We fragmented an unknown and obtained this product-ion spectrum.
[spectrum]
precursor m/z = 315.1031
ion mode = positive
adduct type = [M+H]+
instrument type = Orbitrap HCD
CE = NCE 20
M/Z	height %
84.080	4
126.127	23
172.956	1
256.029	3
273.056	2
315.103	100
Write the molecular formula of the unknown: C15H20Cl2N2O
Annotation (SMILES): CC(C)N1CCC(NC(=O)c2c(Cl)cccc2Cl)CC1
